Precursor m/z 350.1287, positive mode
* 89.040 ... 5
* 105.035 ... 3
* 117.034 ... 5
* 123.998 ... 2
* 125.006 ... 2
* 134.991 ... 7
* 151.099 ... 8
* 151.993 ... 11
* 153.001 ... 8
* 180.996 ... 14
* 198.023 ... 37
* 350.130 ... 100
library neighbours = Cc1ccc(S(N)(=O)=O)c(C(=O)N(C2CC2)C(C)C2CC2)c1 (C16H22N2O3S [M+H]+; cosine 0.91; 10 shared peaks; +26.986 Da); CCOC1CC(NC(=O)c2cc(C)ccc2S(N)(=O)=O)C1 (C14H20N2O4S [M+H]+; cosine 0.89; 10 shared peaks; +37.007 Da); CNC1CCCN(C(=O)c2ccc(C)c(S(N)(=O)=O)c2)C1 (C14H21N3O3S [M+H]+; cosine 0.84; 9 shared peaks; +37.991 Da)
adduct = [M+H]+
neutral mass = 349.1209
formula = C15H19N5O3S
fragments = 198.023 C8H8NO3S+; 180.996 C8H5O3S+; 153.001 C7H5O2S+; 151.099 C7H11N4+; 134.991 C7H3OS+
diagnostic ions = 105.035 = benzoyl
smiles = CCc1nnc2n1CCN(C(=O)c1ccc(C)c(S(N)(=O)=O)c1)C2
instrument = Bruker timsTOF Pro 2
collision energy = 20/40/60 eV combined
ccs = 183.1
